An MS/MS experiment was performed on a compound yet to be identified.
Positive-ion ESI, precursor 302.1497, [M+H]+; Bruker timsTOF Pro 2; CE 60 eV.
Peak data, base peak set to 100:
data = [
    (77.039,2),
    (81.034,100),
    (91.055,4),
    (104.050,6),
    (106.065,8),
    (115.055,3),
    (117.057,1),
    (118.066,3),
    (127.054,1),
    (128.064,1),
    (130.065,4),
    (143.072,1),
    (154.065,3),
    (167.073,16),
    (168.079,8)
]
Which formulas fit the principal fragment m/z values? 167.073 C12H9N+; 130.065 C9H8N+; 106.065 C7H8N+; 104.050 C7H6N+; 91.055 C7H7+; 81.034 C5H5O+. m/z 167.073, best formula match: C12H9N+. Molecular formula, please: C16H19N3O3. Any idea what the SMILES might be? CCNC(=O)NC(=O)CN(Cc1ccco1)c1ccccc1.
